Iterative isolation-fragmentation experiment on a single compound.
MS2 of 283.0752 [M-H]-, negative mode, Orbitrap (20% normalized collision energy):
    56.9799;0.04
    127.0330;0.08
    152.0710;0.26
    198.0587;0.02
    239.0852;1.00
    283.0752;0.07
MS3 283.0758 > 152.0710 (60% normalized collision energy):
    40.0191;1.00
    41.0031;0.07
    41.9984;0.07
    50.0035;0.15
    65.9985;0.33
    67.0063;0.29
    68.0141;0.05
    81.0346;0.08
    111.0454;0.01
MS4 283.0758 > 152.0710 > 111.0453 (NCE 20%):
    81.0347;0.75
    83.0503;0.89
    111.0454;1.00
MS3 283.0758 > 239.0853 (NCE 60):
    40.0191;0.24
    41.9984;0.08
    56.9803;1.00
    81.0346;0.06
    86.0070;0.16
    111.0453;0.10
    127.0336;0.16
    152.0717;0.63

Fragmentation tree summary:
C12H15N2O4S- -(CO2)-> C11H15N2O2S-
- Determine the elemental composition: C12H16N2O4S
- Canonical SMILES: O=C(O)c1csc(CCNC(=O)C2CCCCO2)n1
